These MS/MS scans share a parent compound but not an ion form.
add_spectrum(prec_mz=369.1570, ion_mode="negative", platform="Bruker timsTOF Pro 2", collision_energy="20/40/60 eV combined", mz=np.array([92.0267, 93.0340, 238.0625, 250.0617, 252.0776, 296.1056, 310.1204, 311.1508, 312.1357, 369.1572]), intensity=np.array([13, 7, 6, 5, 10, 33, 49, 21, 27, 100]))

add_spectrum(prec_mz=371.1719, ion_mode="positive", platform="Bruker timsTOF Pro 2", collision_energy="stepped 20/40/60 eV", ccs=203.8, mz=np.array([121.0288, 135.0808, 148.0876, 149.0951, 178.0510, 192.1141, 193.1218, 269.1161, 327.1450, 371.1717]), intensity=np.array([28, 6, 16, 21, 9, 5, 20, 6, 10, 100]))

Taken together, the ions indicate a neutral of 370.1643 from 369.1570 as [M-H]-; 370.1646 from 371.1719 as [M+H]+.
{"formula": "C19H22N4O4", "fragments": "from the [M+H]+ precursor, 327.1450 C17H19N4O3+; 192.1141 C10H14N3O+; 178.0510 C9H8NO3+; 148.0876 C8H10N3+; 121.0288 C7H5O2+", "smiles": "Cc1nc(N2CCOCC2)ccc1NC(=O)c1ccc(OCC(N)=O)cc1", "name": "4-(carbamoylmethoxy)-N-[2-methyl-6-(morpholin-4-yl)pyridin-3-yl]benzamide"}
